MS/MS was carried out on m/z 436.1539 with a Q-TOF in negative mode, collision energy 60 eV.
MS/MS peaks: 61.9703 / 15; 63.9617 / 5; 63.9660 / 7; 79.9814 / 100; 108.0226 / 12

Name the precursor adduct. [M-H]-. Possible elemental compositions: C20H27N3O6S (-2.0 ppm), C16H20FN9O5 (+9.2 ppm), C14H28ClF3N5O3P (+9.5 ppm); 188 CHNOPSFCl formulas within 10 ppm. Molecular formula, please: C20H27N3O6S. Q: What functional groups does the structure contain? amide, methoxy, tertiary amine, sulfonamide, benzene ring, piperazine, furan. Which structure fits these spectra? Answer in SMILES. COc1cccc(OCCN2CCN(C(=O)c3c(C)oc(C)c3S(N)(=O)=O)CC2)c1. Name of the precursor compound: 4-{4-[2-(3-methoxyphenoxy)ethyl]piperazine-1-carbonyl}-2,5-dimethylfuran-3-sulfonamide.
